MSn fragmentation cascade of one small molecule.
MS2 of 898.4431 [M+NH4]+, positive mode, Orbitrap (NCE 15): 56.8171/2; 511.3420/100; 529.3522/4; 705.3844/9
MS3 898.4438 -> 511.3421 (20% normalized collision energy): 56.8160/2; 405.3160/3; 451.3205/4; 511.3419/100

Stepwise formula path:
C44H68NO18+ -(C12H21NO13)-> C32H47O5+
Q: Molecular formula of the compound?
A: C44H64O18
Q: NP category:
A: Terpenoids / Triterpenoids
Q: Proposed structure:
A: CC(=O)OC1CC(C)(C(=O)O)CC2C3=CC(=O)C4C5(C)CCC(OC6OC(C(=O)O)C(O)C(O)C6OC6OC(C(=O)O)C(O)C(O)C6O)C(C)(C)C5CCC4(C)C3(C)CCC12C
Q: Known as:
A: 22-Acetoxyglycyrrhizin
